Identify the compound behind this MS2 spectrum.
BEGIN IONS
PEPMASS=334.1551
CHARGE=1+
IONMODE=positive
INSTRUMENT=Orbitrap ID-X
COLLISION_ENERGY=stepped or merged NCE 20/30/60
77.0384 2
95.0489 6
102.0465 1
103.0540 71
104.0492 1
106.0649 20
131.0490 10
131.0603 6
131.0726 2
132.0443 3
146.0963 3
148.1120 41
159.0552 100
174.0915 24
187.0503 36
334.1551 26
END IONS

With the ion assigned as [M+H]+, the free molecule has mass 334.1551 - 1.0073 = 333.1478.
Got 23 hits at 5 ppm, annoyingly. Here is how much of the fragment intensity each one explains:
C11H21FN7O2P 0.0 ppm, 69%
C20H19N3O2 +0.3 ppm, 100%
C15H20ClN7 +2.9 ppm, 83%
C17H20FN3O3 -3.1 ppm, 100%
C13H16FN9O +4.9 ppm, 89%
Coverage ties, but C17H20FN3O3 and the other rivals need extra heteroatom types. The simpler C20H19N3O2 is right (+0.3 ppm; RDBE 13).
Formulas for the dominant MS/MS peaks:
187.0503 C10H7N2O2+, loss of C10H13N
174.0915 C11H12NO+, loss of C9H8N2O
159.0552 C9H7N2O+, loss of C11H13NO
148.1120 C10H14N+, loss of C10H6N2O2
131.0490 C9H7O+, loss of C11H13N3O
106.0649 C7H8N+, loss of C13H12N2O2
103.0540 C8H7+, loss of C12H13N3O2
Structural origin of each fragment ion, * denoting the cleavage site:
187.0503 *C(=O)Cc1n[nH]c(=O)c2ccccc12
174.0915 *C(=O)N1CC(C)Cc2ccccc21
159.0552 *Cc1n[nH]c(=O)c2ccccc12
148.1120 *N1CC(C)Cc2ccccc21
The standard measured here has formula C20H19N3O2 and structure CC1Cc2ccccc2N(C(=O)Cc2n[nH]c(=O)c3ccccc23)C1.
